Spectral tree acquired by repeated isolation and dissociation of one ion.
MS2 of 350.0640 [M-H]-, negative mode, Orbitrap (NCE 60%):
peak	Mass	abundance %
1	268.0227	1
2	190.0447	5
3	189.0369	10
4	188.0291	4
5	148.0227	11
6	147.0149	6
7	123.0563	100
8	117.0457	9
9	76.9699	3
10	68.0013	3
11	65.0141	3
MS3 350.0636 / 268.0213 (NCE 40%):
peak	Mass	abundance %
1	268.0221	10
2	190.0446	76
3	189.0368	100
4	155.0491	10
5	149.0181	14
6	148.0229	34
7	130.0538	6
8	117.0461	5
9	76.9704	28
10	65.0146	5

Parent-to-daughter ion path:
C15H16N3O3S2-, minus C5H6O gives C10H10N3O2S2-
FORMULA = C15H17N3O3S2
SMILES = C=CCCC(=O)Nc1nc(-c2ccc(NS(C)(=O)=O)cc2)cs1
NAME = N-[4-(4-methanesulfonamidophenyl)-1,3-thiazol-2-yl]pent-4-enamide
